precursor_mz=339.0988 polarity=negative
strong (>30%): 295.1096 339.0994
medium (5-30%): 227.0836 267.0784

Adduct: [M-H]-
Neutral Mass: 340.1059
Formula: C18H16N2O5
Groups: carboxylic acid, amide, benzene ring, pyridine
Smiles: O=C(O)C1CC1C(=O)Nc1cccc(-c2ccc3c(c2)OCCO3)n1
Instrument: Bruker timsTOF Pro 2
Collision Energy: 20 eV
Ccs: 198.0
